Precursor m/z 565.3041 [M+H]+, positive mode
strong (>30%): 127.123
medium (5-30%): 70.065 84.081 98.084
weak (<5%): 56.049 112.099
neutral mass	564.2961
formula	C32H36N8O2
fragments	127.123 C7H15N2+, 98.084 C5H10N2+, 84.081 C5H10N+, 70.065 C4H8N+
smiles	Cc1cccc(Cn2nc(C3CC3)c3c(NC(=O)c4cnc5cc(OCCN6CCN(C)CC6)ccn45)cccc32)n1
instrument	Orbitrap ID-X
collision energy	NCE 60
